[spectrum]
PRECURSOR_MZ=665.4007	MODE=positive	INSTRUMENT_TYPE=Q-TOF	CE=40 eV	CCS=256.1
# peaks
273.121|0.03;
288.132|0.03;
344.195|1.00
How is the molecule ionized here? [2M+Na]+. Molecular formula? C17H27N3O3. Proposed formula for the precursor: C34H54N6NaO6+. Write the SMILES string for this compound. CCC(C)c1cc(C(=O)NC(C(=O)N2CCCC2)C(C)C)on1.
